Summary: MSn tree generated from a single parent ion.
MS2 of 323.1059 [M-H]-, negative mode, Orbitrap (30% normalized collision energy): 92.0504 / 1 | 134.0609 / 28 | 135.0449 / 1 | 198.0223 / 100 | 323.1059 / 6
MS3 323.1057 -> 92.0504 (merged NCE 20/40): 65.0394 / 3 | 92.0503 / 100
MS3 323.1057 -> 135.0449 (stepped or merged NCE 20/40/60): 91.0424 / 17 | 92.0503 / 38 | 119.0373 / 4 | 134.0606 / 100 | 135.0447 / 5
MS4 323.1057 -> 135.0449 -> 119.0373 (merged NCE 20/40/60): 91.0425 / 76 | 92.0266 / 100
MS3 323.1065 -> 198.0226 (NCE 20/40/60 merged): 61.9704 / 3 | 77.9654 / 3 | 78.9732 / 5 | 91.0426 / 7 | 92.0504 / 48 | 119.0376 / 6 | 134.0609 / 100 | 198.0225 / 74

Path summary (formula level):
C15H19N2O4S- -(C9H13NO4S)-> C6H6N-
C15H19N2O4S- -(C7H11NO)-> C8H8NO3S-
{"formula": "C15H20N2O4S", "class": "Organooxygen compounds / Carbonyl compounds", "name": "acetohexamide", "smiles": "CC(=O)c1ccc(S(=O)(=O)NC(=O)NC2CCCCC2)cc1"}
